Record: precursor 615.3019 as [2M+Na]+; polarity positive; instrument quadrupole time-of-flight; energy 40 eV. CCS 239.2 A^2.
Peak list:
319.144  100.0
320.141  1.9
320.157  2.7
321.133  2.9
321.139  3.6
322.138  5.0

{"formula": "C15H24N2O2S", "precursor_ion": "C30H48N4NaO4S2+"}
